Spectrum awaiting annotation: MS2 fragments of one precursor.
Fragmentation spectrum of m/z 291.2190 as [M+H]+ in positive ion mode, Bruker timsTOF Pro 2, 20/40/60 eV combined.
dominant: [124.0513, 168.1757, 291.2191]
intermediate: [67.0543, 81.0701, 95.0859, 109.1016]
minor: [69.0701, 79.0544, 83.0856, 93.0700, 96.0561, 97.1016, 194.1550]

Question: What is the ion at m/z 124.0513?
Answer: C5H6N3O+
Question: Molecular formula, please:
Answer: C16H26N4O
Question: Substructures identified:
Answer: urea; piperidine; pyrazole
Question: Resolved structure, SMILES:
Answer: Cn1ccc(NC(=O)N2CCCC3(CCCCCC3)C2)n1
